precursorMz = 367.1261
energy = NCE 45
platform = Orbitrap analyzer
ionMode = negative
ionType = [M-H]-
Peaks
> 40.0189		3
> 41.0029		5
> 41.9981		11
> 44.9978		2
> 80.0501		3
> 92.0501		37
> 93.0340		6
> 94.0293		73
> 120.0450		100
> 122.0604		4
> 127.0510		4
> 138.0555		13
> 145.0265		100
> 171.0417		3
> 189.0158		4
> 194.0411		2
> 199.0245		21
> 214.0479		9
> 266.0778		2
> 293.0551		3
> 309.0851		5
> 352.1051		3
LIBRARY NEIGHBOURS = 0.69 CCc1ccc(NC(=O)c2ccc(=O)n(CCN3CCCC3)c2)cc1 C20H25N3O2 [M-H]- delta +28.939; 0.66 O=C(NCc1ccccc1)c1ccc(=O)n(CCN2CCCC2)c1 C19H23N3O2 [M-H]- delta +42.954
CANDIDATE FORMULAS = C14H23F6O2P (-1.7 ppm), C11H24F4N4OS2 (+1.7 ppm), C14H18F2N8S (-2.6 ppm), C18H19F3N2O3 (-3.8 ppm), C13H25N2O8P (-4.0 ppm); 51 CHNOPSFCl formulas within 5 ppm
FORMULA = C18H19F3N2O3
SMILES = COCCn1cc(C(=O)NC(C)c2cccc(C(F)(F)F)c2)ccc1=O
